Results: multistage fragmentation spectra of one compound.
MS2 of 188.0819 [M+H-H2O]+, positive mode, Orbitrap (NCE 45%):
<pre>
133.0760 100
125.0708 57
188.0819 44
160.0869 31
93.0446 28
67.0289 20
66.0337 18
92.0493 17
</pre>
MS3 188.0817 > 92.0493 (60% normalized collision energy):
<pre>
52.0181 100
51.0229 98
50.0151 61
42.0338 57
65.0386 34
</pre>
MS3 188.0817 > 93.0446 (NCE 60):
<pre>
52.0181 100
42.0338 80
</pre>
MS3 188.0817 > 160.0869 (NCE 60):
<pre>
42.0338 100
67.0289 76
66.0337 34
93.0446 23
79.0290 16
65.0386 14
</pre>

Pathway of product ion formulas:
C10H10N3O+ -(CO)-> C9H10N3+
Question: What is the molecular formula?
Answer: C10H11N3O2
Question: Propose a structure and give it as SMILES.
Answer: Cc1cc(C)n2nc(C)c(C(=O)O)c2n1
